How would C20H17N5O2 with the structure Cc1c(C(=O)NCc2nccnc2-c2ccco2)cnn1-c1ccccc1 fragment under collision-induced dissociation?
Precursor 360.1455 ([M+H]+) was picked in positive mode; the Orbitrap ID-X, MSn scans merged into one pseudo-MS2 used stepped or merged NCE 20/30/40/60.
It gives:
51.0229[0.03]|53.0385[0.02]|63.0228[0.03]|77.0385[0.14]|89.0385[0.09]|95.0491[0.14]|103.0541[0.06]|105.0447[0.04]|116.0494[0.10]|118.0651[0.08]|130.0650[0.12]|133.0760[0.03]|142.0526[0.04]|145.0521[0.03]|156.0681[0.03]|157.0760[0.03]|185.0709[1.00]|360.1459[0.03]
